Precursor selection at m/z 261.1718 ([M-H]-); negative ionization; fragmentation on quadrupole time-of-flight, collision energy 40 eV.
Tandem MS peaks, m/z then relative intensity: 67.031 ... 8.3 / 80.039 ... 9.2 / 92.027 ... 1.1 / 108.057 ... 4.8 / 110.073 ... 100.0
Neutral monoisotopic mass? 262.1794
Which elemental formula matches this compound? C14H22N4O
What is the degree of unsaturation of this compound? 6
Anyone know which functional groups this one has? urea; pyrazole
Inferred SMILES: CN(Cc1cc[nH]n1)C(=O)NCC1(C2CC2)CCC1
